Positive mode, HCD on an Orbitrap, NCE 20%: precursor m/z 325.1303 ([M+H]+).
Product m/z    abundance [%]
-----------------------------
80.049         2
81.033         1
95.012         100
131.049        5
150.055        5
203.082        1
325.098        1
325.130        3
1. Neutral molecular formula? C17H16N4O3
2. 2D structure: c1(COc2ccccc2)cn(C2CN(C(=O)c3ccoc3)C2)nn1
